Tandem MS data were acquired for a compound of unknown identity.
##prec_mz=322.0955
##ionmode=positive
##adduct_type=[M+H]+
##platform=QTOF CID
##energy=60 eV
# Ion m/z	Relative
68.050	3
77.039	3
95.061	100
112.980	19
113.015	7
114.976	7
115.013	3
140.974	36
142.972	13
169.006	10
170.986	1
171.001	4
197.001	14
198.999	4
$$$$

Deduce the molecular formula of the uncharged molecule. C15H16ClN3O3. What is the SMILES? CN(Cc1cnn(C)c1)C(=O)c1cc(Cl)c2c(c1)OCCO2.
